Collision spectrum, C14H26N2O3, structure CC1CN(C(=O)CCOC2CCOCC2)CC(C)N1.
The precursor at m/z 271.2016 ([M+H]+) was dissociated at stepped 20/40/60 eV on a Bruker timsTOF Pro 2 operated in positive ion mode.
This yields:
mz <- c(70.0633, 83.0608, 85.0645, 98.0970, 111.0911, 112.0775, 112.1008, 113.1082, 115.1234, 130.0879, 139.1218, 141.1021, 152.1093, 169.1337, 170.1175, 185.1317, 187.1453, 188.1436, 199.1450, 271.2011)
relInt <- c(5, 4, 5, 25, 4, 8, 3, 12, 44, 13, 5, 6, 4, 68, 12, 3, 80, 5, 100, 49)
CCS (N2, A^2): 168.1
